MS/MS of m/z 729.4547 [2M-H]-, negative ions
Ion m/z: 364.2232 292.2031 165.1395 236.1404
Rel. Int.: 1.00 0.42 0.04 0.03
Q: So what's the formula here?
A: C19H31N3O4
Q: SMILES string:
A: CC(C)c1cc(C(=O)N(CCC(=O)O)C2CCOCC2)nn1C(C)(C)C
Q: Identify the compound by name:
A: 3-{1-[1-tert-butyl-5-(propan-2-yl)-1H-pyrazol-3-yl]-N-(oxan-4-yl)formamido}propanoic acid
Q: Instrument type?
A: Bruker timsTOF Pro 2
Q: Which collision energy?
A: 20/40/60 eV combined
Q: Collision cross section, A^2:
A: 279.5
